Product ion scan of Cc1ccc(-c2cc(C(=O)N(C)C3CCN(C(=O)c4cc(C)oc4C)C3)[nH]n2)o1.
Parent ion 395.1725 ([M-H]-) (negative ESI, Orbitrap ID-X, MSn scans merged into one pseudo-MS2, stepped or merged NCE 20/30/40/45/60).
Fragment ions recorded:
40.019 : 5
41.003 : 5
41.998 : 21
51.024 : 11
63.011 : 9
64.019 : 17
65.014 : 6
80.050 : 4
93.035 : 6
104.038 : 5
105.046 : 56
106.030 : 16
119.061 : 11
138.056 : 13
147.056 : 100
157.077 : 7
199.088 : 25
204.078 : 21
256.108 : 6
395.172 : 62
